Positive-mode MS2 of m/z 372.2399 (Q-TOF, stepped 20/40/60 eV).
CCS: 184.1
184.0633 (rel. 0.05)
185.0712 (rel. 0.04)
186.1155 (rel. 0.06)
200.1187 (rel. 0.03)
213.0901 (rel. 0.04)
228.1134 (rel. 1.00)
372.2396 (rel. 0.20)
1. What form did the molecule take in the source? [M+H]+
2. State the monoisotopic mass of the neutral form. 371.2321
3. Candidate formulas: C20H29N5O2 (+1.3 ppm), C14H34ClN5O4 (+7.2 ppm), C13H34N5O5P (+7.7 ppm); 30 CHNOPSFCl formulas within 10 ppm
4. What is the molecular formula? C20H29N5O2
5. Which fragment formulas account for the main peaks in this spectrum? 228.1134 C13H14N3O+, 186.1155 C12H14N2+, 185.0712 C11H9N2O+
6. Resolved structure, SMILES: CN(C)CC1CN(C(=O)NCc2cc(N(C)C)nc3ccccc23)CCO1
